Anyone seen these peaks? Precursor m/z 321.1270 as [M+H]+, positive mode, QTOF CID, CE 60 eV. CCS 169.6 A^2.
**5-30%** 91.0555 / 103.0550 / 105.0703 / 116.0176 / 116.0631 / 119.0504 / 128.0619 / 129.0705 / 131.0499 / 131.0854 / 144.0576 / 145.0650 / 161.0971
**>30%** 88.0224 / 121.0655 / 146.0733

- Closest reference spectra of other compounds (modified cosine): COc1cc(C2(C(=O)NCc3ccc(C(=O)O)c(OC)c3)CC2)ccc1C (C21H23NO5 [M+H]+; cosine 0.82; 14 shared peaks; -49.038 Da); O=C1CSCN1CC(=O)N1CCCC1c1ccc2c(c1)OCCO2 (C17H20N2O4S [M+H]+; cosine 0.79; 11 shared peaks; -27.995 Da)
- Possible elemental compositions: C14H14F2N6O (0.0 ppm), C16H20N2O3S (+0.8 ppm), C13H19ClF2N4O (-5.7 ppm), C16H20F4S (-7.7 ppm); 55 CHNOPSFCl formulas within 10 ppm
- Formula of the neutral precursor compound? C16H20N2O3S
- Elucidated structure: COc1cccc(C2CCCN2C(=O)CN2CSCC2=O)c1
